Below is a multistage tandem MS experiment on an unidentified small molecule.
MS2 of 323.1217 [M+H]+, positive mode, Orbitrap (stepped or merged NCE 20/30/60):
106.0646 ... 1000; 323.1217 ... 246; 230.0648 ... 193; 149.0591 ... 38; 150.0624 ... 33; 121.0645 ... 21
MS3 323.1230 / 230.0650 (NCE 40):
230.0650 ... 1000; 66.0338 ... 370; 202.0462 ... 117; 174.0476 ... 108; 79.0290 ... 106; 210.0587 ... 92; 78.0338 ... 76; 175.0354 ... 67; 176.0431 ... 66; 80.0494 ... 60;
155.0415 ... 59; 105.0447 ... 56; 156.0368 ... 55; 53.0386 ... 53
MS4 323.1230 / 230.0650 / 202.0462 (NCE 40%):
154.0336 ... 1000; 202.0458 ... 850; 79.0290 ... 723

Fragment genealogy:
C14H14F3N6+, minus C6H7N gives C8H7F3N5+, minus CH2N gives C7H5F3N4+
Molecular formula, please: C14H13F3N6. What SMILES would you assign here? c1(CCN(C)c2ccc3nnc(C(F)(F)F)n3n2)ccncc1.
